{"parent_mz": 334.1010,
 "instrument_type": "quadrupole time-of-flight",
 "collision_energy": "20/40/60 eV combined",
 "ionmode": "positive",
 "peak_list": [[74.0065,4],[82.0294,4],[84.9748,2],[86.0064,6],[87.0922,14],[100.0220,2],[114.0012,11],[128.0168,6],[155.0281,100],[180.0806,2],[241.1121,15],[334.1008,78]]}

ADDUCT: [M+H]+
NEUTRAL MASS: 333.0929
PRECURSOR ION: C11H20N5O3S2+
FRAGMENTS: 241.1121 C10H17N4OS+, 155.0281 C6H7N2OS+, 87.0922 C4H11N2+
FORMULA: C11H19N5O3S2
RDBE: 5
GROUPS: amide, aniline nitrogen, sulfonamide, piperazine
SMILES: N1(C(=O)c2c(C)nsc2NC)CCN(S(=O)(=O)NC)CC1
